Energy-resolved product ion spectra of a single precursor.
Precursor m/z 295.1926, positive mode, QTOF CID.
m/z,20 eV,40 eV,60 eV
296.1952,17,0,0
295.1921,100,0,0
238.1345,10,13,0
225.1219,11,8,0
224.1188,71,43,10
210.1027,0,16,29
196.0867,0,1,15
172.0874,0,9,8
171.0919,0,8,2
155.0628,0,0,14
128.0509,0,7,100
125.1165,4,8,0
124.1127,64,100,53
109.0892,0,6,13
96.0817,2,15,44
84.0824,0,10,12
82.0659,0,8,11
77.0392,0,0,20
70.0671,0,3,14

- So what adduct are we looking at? [M+H]+
- Note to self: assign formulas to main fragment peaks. 238.1345 C15H16N3+, 224.1188 C14H14N3+, 210.1027 C13H12N3+, 196.0867 C12H10N3+, 124.1127 C8H14N+, 109.0892 C7H11N+, 96.0817 C6H10N+, 84.0824 C5H10N+
- Give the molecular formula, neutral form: C18H22N4
- Structure, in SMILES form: c1ccc(-c2cc(NC3CCN(C4CC4)CC3)ncn2)cc1
